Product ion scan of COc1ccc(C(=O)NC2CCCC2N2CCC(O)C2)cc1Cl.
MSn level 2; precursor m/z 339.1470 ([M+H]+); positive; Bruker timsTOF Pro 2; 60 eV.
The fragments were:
- +++ (over 30%): 169.006 [C8H6ClO2+]
- ++ (5 to 30%): 77.039 [C6H5+] 141.011 [C7H6ClO+] 125.987 [C6H3ClO+] 111.000 [C6H4Cl+] 128.003 [C6H5ClO+] 143.027 [C7H8ClO+] 108.057 67.055 [C5H7+]
- + (up to 5%): 113.015 [C6H6Cl+] 186.032 [C8H9ClNO2+] 154.123 [C9H16NO+] 107.050 [C7H7O+]
CCS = 185.1
